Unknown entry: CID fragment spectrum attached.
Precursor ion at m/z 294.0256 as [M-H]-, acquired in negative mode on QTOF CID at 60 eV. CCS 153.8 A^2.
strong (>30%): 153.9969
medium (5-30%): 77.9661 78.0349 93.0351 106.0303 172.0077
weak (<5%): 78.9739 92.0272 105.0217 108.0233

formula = C10H11F2NO5S
smiles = O=C(O)CCNS(=O)(=O)c1ccccc1OC(F)F
name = 3-[2-(difluoromethoxy)benzenesulfonamido]propanoic acid
